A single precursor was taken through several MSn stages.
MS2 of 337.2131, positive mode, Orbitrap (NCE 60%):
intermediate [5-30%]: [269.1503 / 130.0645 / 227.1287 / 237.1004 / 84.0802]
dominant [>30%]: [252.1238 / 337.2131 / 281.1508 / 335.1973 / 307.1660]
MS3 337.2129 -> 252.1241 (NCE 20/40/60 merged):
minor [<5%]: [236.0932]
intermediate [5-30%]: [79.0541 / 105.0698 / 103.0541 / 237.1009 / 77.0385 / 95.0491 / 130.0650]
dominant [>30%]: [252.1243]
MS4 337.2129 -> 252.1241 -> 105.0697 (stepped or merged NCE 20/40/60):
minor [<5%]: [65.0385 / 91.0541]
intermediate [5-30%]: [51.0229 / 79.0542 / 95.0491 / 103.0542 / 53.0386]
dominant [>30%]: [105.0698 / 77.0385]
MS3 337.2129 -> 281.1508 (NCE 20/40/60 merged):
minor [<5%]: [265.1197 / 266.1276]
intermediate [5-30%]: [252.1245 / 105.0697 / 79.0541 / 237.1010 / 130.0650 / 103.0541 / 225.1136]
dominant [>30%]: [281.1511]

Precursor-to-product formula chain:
C19H25N6+ -(C5H11N)-> C14H14N5+ -(C6H5N5)-> C8H9+
C19H25N6+ -(C4H8)-> C15H17N6+
Ionization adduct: [M+H]+
Write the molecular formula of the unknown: C19H24N6
SMILES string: Cc1ccc(Nc2nc(N3CCCCC3)nc3c2cnn3C)c(C)c1
Chemical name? N-(2,4-dimethylphenyl)-1-methyl-6-(piperidin-1-yl)-1H-pyrazolo[3,4-d]pyrimidin-4-amine
